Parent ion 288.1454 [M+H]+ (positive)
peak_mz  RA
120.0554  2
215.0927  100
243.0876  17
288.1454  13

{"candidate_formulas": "C10H22FNO7 (+0.3 ppm), C14H17N5O2 (-0.4 ppm), C14H25NOS2 (+1.3 ppm), C9H18ClN9 (+2.6 ppm), C9H20F3N5S (-3.6 ppm); 10 CHNOPSFCl formulas within 5 ppm", "formula": "C14H17N5O2", "smiles": "CN(C)C(=O)C1CCCN1C(=O)c1nccn2ccnc12", "instrument": "Orbitrap ID-X", "collision_energy": "NCE 20"}
